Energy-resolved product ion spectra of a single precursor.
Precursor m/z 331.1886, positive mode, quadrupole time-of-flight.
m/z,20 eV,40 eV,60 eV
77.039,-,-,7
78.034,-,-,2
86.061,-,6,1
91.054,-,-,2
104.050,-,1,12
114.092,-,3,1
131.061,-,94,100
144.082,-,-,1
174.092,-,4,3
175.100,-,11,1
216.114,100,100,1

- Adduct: [M+H]+
- Assign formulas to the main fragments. 131.061 C8H7N2+
- Molecular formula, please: C16H22N6O2
- Which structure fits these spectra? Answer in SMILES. C1CN(CCN(C)C(=O)Cc2ccc(-n3cnnn3)cc2)CCO1
